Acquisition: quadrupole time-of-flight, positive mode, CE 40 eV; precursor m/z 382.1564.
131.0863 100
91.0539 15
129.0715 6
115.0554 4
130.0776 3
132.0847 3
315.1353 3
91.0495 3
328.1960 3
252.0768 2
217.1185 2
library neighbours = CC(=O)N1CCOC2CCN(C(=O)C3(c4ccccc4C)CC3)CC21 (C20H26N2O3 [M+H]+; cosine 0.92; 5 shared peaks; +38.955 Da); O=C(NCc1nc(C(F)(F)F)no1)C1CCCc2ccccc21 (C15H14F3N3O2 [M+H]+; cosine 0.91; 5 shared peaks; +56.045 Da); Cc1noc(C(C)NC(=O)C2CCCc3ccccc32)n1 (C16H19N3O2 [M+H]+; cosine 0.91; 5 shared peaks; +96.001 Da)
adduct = [M+Na]+
neutral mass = 359.1667
candidate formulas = C19H25N3O2S (+1.2 ppm), C14H25F4N3OS (+4.8 ppm), C11H30ClN7S2 (-5.8 ppm), C16H29N3O2S2 (-8.2 ppm); 65 CHNOPSFCl formulas within 10 ppm
formula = C19H25N3O2S
diagnostic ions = 91.0539 = benzyl/tropylium
groups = sulfonamide; benzene ring; pyrazole
smiles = Cc1ccc2c(c1)CCC2NS(=O)(=O)c1cnn(C2CCCCC2)c1
